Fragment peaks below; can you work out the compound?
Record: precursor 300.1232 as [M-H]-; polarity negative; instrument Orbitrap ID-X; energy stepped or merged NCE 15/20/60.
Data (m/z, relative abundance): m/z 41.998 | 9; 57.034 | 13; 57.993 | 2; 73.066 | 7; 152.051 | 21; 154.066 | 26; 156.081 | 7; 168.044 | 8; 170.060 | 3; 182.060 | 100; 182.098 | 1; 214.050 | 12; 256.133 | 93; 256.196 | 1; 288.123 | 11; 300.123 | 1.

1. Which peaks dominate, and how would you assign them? 256.133 C16H18NO2-; 182.060 C12H8NO-; 154.066 C11H8N-
2. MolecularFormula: C17H19NO4
3. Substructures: carboxylic acid, carbamate, benzene ring
4. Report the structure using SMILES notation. CC(C)(C)OC(=O)NC(C(=O)O)c1ccc2ccccc2c1
